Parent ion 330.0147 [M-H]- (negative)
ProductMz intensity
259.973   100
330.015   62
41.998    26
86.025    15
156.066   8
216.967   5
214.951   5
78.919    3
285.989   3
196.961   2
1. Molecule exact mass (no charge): 331.0219
2. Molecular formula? C13H15BrFNO3
3. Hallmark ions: 78.919 = bromide; 41.998 = cyanate
4. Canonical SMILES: CC(O)(C(=O)NC1CC(O)C1)c1ccc(F)c(Br)c1
5. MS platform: Orbitrap ID-X
6. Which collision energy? NCE 20
